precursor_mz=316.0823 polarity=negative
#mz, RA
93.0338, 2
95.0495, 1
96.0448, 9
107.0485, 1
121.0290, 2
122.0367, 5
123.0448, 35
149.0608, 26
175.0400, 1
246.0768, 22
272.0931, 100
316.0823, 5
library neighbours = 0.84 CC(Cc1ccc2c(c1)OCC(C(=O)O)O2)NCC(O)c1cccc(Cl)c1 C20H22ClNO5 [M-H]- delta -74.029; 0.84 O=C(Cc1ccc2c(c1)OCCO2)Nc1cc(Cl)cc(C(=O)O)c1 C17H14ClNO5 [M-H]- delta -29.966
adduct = [M-H]-
formula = C16H15NO6
precursor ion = C16H14NO6-
groups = carboxylic acid, amide, benzene ring, furan
smiles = c1cc(CNC(=O)Cc2ccc3c(c2)OCCO3)oc1C(=O)O
instrument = Bruker timsTOF Pro 2
collision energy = 20/40/60 eV combined
ccs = 191.7
